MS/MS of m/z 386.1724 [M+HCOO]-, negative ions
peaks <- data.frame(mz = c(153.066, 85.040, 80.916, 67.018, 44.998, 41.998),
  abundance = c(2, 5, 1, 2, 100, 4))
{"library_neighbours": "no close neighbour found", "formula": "C19H23N3O3", "fragments": "85.040 C3H5N2O-; 41.998 CNO-", "smiles": "o1cccc1C(=O)NCCNC(=O)N1CCCC1Cc1ccccc1", "instrument": "Orbitrap ID-X", "collision_energy": "NCE 60"}
